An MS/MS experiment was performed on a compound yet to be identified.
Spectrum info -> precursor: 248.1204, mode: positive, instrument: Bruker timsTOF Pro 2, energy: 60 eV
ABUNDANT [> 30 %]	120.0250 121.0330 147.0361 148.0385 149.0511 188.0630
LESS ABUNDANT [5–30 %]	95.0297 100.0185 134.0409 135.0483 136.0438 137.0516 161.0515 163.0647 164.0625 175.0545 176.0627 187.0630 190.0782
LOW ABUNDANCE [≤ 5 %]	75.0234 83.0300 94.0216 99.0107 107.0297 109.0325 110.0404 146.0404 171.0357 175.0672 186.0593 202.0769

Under [M+H]+, neutral M equals 248.1204 - 1.0073 = 247.1131 Da.
We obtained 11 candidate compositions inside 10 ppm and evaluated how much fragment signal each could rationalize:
C11H19FNO2P -2.5 ppm, 9%
C13H14FN3O +4.2 ppm, 87%
C16H13N3 +8.8 ppm, 31%
C8H14F5N3 +9.4 ppm, 25%
Fragment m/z 147.0361 (C8H4FN2+) is derivable from C13H14FN3O only; C16H13N3 lacks the atoms for it.
Since C13H14FN3O explains more fragment intensity than any rival, it was chosen (+4.2 ppm, RDBE 8).
Fragment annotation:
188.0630 C10H7FN3+, loss of C3H8O
176.0627 C9H7FN3+, loss of C4H8O
161.0515 C9H6FN2+, loss of C4H9NO
149.0511 C8H6FN2+, loss of C5H9NO
147.0361 C8H4FN2+, loss of C5H11NO
Fragment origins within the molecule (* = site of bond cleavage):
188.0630 *CCN(*)c1ncnc2ccc(F)cc12
176.0627 *CN(*)c1ncnc2ccc(F)cc12
149.0511 *c1ncnc2ccc(F)cc12
147.0361 *c1ncnc2ccc(F)cc12
The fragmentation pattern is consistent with OCC1CCCN1c1ncnc2ccc(F)cc12, formula C13H14FN3O.
